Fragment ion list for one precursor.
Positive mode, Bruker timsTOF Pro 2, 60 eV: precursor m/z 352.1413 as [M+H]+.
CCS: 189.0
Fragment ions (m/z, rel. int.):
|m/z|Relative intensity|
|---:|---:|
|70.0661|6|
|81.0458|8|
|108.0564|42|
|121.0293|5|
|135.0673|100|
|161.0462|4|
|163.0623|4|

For [M+H]+ the neutral molecule weighs 352.1413 - 1.0073 = 351.1340.
How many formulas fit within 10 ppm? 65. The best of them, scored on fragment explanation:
C15H18FN5O4 -0.7 ppm, 100%
C16H22N3O4P -2.2 ppm, 100%
C18H17N5O3 +2.5 ppm, 100%
Result: C18H17N5O3 (+2.5 ppm, RDBE 13). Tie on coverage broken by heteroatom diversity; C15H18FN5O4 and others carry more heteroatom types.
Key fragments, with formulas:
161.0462 C7H5N4O+, loss of C11H13NO2
135.0673 C6H7N4+, loss of C12H11NO3
121.0293 C7H5O2+, loss of C11H13N5O
81.0458 C4H5N2+, loss of C14H13N3O3
70.0661 C4H8N+, loss of C14H10N4O3; pyrrolinium (proline/pyrrolidine immonium)
Which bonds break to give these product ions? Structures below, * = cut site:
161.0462 *C(=O)Nc1ccc2nncn2c1
135.0673 *Nc1ccc2nncn2c1
121.0293 *C(=O)c1ccccc1O
70.0661 *C1CCCN1*
Our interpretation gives 1-(2-hydroxybenzoyl)-N-{[1,2,4]triazolo[4,3-a]pyridin-6-yl}pyrrolidine-2-carboxamide (C18H17N5O3): O=C(Nc1ccc2nncn2c1)C1CCCN1C(=O)c1ccccc1O
Caveat: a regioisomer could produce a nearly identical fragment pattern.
